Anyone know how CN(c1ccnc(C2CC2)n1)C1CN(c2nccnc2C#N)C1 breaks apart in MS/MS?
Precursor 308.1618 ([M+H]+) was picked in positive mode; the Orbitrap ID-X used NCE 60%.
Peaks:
Abundant (over 30%) | 135.0914
Less abundant (5 to 30%) | 176.1181 68.0492
